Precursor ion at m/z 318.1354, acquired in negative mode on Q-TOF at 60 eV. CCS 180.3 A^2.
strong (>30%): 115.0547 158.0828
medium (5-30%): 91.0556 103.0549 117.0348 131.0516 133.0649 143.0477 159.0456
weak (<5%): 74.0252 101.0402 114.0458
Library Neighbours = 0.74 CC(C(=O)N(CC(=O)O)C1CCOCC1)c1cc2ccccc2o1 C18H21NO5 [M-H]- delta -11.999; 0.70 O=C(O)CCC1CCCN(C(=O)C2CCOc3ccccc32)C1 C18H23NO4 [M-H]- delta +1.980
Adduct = [M-H]-
Formula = C17H21NO5
Smiles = O=C(O)CN(C(=O)CC1OCc2ccccc21)C1CCOCC1
Name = 2-[2-(1,3-dihydro-2-benzofuran-1-yl)-N-(oxan-4-yl)acetamido]acetic acid
